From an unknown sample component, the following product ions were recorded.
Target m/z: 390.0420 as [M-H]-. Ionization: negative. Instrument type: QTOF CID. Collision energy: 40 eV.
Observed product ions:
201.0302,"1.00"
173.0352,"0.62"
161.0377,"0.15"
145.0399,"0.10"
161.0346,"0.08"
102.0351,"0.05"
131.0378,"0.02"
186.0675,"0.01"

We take [M-H]-, so the intact neutral weighs 390.0420 + 1.0073 = 391.0493 Da.
191 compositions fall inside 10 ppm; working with C18H15Cl2N3O3 (+0.6 ppm; RDBE 12).
Major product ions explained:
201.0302 C10H5N2O3-, loss of C8H9Cl2N
173.0352 C9H5N2O2-, loss of C9H9Cl2NO
161.0346 C8H5N2O2-, loss of C10H9Cl2NO
145.0399 C8H5N2O-, loss of C10H9Cl2NO2
Substructures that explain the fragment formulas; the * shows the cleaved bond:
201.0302 *C(=O)Cn1c(=O)[nH]c(=O)c2ccccc21
173.0352 *Cn1c(=O)[nH]c(=O)c2ccccc21
161.0346 *n1c(=O)[nH]c(=O)c2ccccc21
Confirmed: CN(Cc1ccc(Cl)c(Cl)c1)C(=O)Cn1c(=O)[nH]c(=O)c2ccccc21 (C18H15Cl2N3O3).
